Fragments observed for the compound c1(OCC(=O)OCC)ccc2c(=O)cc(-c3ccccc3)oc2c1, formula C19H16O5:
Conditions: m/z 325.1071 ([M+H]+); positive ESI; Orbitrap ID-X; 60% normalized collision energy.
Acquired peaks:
>30%: m/z 210.0673 [C14H10O2+] 239.0699 [C15H11O3+]
5-30%: m/z 108.0203 238.0621 [C15H10O3+] 297.0757 [C17H13O5+]
<5%: m/z 129.0333 [C9H5O+] 137.0230 153.0695 154.0773 181.0647 251.0698 [C16H11O3+]
